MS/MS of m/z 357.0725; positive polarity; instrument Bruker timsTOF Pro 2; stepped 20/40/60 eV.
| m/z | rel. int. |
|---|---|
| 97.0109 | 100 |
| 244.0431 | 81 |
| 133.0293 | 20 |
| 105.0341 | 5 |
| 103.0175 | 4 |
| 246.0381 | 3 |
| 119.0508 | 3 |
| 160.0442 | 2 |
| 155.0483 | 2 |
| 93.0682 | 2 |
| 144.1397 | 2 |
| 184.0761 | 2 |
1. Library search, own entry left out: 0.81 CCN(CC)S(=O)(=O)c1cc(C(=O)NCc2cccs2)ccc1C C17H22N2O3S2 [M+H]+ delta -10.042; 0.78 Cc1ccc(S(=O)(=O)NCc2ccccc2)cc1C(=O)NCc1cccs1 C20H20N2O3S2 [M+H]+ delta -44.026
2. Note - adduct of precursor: [M+H]+
3. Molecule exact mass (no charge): 356.0653
4. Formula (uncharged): C18H16N2O2S2
5. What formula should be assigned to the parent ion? C18H17N2O2S2+
6. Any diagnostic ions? 105.0341 = benzoyl
7. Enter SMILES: O=C(NCc1cccs1)c1cccc(C(=O)NCc2cccs2)c1
8. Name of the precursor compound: N1,N3-bis[(thiophen-2-yl)methyl]benzene-1,3-dicarboxamide
